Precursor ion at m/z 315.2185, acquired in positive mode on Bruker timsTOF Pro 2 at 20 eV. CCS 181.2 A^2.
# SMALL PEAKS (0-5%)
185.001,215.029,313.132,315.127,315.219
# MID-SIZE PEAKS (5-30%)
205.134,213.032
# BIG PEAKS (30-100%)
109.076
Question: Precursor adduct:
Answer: [M+H]+
Question: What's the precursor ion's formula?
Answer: C18H27N4O+
Question: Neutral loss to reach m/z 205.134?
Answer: C6H10N2
Question: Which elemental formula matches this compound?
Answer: C18H26N4O
Question: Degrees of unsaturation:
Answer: 8
Question: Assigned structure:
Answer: CCOc1ccccc1N1CCN(Cc2cn(C)nc2C)CC1
